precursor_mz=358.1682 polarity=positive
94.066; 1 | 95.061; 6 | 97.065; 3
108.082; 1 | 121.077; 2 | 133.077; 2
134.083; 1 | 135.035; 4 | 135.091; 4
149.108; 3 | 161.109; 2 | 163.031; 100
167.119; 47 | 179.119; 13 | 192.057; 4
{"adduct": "[M+H]+", "formula": "C18H20FN5O2", "smiles": "c1nc2c(C(=O)NCC3CCCOC3c3ccnn3C)cc(F)cc2[nH]1", "name": "6-fluoro-N-{[(2R,3S)-2-(1-methyl-1H-pyrazol-5-yl)oxan-3-yl]methyl}-1H-1,3-benzodiazole-4-carboxamide", "instrument": "Bruker timsTOF Pro 2", "collision_energy": "40 eV", "ccs": "183.5"}
